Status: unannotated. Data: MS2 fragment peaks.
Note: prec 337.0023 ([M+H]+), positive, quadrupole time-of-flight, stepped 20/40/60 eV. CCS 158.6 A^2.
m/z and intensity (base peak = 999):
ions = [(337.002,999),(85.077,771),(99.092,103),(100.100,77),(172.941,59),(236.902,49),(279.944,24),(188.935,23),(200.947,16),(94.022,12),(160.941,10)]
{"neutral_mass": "335.9943", "precursor_ion": "C11H15BrFN2O2S+", "fragments": "236.902 C6H3BrFO2S+, 172.941 C6H3BrF+, 100.100 C5H12N2+, 99.092 C5H11N2+, 85.077 C4H9N2+", "formula": "C11H14BrFN2O2S", "rdbe": "5", "groups": "secondary amine, sulfonamide, benzene ring, piperazine, aryl fluoride, aryl bromide", "smiles": "CC1CNCCN1S(=O)(=O)c1c(F)cccc1Br"}
